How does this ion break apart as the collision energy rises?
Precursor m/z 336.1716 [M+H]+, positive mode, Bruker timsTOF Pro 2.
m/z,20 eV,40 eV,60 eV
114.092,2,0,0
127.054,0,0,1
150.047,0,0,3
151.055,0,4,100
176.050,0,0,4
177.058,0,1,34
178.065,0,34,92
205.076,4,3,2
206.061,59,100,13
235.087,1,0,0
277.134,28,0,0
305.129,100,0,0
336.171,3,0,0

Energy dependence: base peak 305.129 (C19H17N2O2+) at low CE -> 151.055 (C12H7+) at high CE.
Question: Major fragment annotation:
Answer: 305.129 C19H17N2O2+, 277.134 C18H17N2O+, 206.061 C14H8NO+, 178.065 C13H8N+, 177.058 C13H7N+, 151.055 C12H7+
Question: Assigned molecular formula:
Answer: C20H21N3O2
Question: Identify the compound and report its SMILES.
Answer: CNC(=O)C(C)(C)CNC(=O)c1ccccc1-c1ccccc1C#N
